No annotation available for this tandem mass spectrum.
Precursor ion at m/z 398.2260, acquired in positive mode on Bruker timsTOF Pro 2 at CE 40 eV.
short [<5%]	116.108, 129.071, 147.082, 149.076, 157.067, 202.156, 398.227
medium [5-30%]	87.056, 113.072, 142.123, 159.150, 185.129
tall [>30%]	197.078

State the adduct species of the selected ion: [M+H]+
Mass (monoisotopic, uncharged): 397.2177
Fragment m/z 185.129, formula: C9H17N2O2+
Single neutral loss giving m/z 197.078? C9H19N3O2
Neutral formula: C20H29F2N3O3
Sum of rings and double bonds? 7
SMILES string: N(CCN1CCOCC1(C)C)C(=O)NC1CCCc2cc(OC(F)F)ccc21
Any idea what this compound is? 1-[6-(difluoromethoxy)-1,2,3,4-tetrahydronaphthalen-1-yl]-3-[2-(3,3-dimethylmorpholin-4-yl)ethyl]urea
